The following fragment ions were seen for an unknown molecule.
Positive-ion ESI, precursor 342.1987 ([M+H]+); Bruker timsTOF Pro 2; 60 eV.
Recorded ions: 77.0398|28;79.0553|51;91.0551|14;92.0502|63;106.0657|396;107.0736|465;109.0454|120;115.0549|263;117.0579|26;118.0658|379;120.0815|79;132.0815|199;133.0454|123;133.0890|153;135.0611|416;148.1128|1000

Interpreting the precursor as [M+H]+ gives M = 342.1987 - 1.0073, i.e. 341.1914 Da.
Elemental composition C20H24FN3O (+3.2 ppm, RDBE 10), picked from 29 formulas within 10 ppm.
So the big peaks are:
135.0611 C9H8F+, loss of C11H17N3O
133.0890 C9H11N+, loss of C11H14FN2O
133.0454 C9H6F+, loss of C11H19N3O
109.0454 C7H6F+, loss of C13H19N3O; fluorobenzyl
Assign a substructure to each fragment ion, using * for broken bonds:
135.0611 *C1CCc2cc(F)ccc21
133.0454 *C1CCc2cc(F)ccc21
109.0454 *Cc1cc(F)ccc1*
Structure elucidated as Cc1cccnc1C(NC(=O)NC1CCc2cc(F)ccc21)C(C)C; its formula is C20H24FN3O.
